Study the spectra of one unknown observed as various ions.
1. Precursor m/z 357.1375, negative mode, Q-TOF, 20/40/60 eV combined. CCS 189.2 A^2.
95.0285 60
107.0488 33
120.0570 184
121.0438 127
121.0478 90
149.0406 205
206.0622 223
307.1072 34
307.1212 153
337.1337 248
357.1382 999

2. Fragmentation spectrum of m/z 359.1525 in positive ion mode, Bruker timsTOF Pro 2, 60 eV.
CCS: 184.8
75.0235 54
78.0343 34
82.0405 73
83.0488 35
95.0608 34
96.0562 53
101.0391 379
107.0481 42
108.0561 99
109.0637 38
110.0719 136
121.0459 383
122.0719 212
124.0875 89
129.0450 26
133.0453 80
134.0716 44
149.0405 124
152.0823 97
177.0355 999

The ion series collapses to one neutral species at 358.1448 from 357.1375 as [M-H]-; 358.1452 from 359.1525 as [M+H]+.
{"formula": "C18H19FN4O3", "fragments": "from the [M-H]- precursor, 337.1337 C18H17N4O3-; 206.0622 C11H9FNO2-; 149.0406 C9H6FO-; 121.0478 C8H6F-; 120.0570 C6H6N3-", "smiles": "Cc1c(C(=O)N(C)CC2OCCC2c2ncn[nH]2)oc2c(F)cccc12", "name": "7-fluoro-N,3-dimethyl-N-{[(2S,3S)-3-(1H-1,2,4-triazol-5-yl)oxolan-2-yl]methyl}-1-benzofuran-2-carboxamide"}
